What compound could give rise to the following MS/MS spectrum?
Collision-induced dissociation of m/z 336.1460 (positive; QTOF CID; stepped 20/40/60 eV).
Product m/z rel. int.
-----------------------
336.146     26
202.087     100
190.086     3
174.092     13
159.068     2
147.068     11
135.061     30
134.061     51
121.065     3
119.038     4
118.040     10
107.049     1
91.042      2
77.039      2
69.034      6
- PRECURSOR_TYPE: [M+H]+
- neutral_monoisotopic_mass: 335.1382
- What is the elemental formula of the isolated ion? C18H18N5O2+
- Major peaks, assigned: 202.087 C12H12NO2+, 174.092 C11H12NO+, 147.068 C7H7N4+, 134.061 C8H8NO+, 118.040 C6H4N3+
- m/z 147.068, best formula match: C7H7N4+
- Which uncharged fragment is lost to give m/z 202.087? C6H6N4
- Chemical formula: C18H17N5O2
- Count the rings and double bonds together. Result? 13
- Which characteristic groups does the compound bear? methoxy, aniline nitrogen, benzene ring, pyrimidine
- Give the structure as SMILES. COc1ccc(-c2nc(CCNc3ncnc4[nH]ccc34)co2)cc1
- Name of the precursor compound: N-{2-[2-(4-methoxyphenyl)-1,3-oxazol-4-yl]ethyl}-7H-pyrrolo[2,3-d]pyrimidin-4-amine
